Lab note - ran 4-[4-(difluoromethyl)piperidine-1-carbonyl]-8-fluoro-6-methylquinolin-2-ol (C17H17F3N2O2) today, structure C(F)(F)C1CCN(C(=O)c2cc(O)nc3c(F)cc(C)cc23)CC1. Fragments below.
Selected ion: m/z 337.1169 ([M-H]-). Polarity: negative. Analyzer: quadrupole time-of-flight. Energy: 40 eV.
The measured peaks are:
m/z (Th) = 148.0564,156.0447,163.0431,175.0434,176.0517,204.0453,217.0778,227.0628,289.1155,309.1225,317.1105,337.1177
I = 0.053,0.044,0.032,0.021,0.460,0.034,0.028,0.029,0.032,0.078,0.158,1.000
CCS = 180.0
